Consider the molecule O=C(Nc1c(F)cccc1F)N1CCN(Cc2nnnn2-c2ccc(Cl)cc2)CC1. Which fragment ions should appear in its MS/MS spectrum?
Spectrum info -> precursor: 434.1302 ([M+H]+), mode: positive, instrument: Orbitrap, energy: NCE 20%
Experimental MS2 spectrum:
99.0916 999
113.0709 25
254.1099 913
277.0851 89
279.1121 340
